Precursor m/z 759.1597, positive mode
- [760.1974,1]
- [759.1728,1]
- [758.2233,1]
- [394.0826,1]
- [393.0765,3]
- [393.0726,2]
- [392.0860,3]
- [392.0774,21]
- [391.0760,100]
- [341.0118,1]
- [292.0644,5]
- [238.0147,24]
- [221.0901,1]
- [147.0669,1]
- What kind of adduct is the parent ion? [2M+Na]+
- Mass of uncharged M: 368.0864
- Formula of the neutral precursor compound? C16H20N2O4S2
- SMILES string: CCC(C)(NS(=O)(=O)Cc1cccc(C(=O)O)c1)c1nc(C)cs1
- Instrument: Bruker timsTOF Pro 2
- Collision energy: 20/40/60 eV combined
- CCS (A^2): 249.9
